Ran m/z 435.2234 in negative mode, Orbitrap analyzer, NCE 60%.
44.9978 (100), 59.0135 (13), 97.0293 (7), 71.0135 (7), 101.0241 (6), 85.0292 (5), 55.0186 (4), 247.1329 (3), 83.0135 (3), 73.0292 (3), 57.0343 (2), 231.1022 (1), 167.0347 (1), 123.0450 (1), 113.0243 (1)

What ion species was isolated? [M+HCOO]-. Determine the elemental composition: C19H34O8. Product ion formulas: 101.0241 C4H5O3-; 97.0293 C5H5O2-; 71.0135 C3H3O2-; 59.0135 C2H3O2-; 44.9978 CHO2-. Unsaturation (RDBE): 3. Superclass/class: Lipids and lipid-like molecules > Prenol lipids > Terpene glycosides. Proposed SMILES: CC(O)C=CC1C(C)C(OC2OC(CO)C(O)C(O)C2O)C(O)CC1(C)C.
